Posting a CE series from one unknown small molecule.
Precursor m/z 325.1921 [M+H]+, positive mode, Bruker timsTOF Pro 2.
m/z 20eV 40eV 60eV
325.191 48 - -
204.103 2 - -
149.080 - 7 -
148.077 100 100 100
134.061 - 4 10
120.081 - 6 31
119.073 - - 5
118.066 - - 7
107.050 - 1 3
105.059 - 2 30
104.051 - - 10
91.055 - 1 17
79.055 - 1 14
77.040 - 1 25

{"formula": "C20H24N2O2", "smiles": "CN(C)c1ccc(C(=O)N2CCC(Oc3ccccc3)CC2)cc1", "name": "N,N-dimethyl-4-(4-phenoxypiperidine-1-carbonyl)aniline"}
